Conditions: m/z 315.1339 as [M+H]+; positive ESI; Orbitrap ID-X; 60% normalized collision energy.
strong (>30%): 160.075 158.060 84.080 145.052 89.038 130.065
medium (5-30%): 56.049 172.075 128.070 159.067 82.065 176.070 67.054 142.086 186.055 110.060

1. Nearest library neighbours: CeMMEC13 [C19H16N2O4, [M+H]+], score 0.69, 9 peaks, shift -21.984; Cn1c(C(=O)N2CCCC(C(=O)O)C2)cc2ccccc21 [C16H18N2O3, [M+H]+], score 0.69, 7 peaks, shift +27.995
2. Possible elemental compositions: C17H18N2O4 (-0.1 ppm), C9H22N4O6S (+2.0 ppm), C10H18N8O2S (-2.3 ppm), C12H21F3N2O2S (-3.1 ppm); 23 CHNOPSFCl formulas within 5 ppm
3. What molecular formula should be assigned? C17H18N2O4
4. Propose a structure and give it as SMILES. Cn1c(C(=O)N2CCCC(C(=O)O)C2)cc(=O)c2ccccc21
